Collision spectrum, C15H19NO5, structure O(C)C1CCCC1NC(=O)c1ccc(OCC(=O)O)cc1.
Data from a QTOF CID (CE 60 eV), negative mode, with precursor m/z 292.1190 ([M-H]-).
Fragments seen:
strong (>30%): 93.035
medium (5-30%): 92.027 118.030
weak (<5%): 90.035 136.041
Collision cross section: 184.6
